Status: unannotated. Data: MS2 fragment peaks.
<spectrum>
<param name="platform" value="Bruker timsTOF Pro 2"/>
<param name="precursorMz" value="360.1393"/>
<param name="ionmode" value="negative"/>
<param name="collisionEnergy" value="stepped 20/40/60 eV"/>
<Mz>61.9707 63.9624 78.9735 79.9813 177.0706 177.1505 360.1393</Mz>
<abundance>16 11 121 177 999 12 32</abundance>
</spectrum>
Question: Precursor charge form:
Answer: [M-H]-
Question: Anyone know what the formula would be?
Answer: C18H23N3O3S
Question: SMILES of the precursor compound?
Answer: NS(=O)(=O)CC1CCN(C(=O)NCc2ccc3ccccc3c2)CC1
Question: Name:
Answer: N-[(naphthalen-2-yl)methyl]-4-(sulfamoylmethyl)piperidine-1-carboxamide
